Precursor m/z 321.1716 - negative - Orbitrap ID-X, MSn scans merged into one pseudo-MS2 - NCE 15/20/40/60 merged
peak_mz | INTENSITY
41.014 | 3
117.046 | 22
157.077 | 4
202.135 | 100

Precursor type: [M-H]-
Proposed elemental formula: C19H22N4O
Q: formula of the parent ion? C19H21N4O-
Formula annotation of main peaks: 202.135 C12H16N3-, 157.077 C10H9N2-, 117.046 C7H5N2-
Fragment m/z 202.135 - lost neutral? C7H5NO
What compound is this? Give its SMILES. CCC(C)C(NC(=O)Nc1ccccc1)c1nc2ccccc2[nH]1
